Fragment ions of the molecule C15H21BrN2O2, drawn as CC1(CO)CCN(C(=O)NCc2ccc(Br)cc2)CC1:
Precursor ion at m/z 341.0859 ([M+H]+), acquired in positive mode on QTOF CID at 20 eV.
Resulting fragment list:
112.1126 | 6%; 130.1233 | 100%; 156.1027 | 19%
341.0863 | 38%
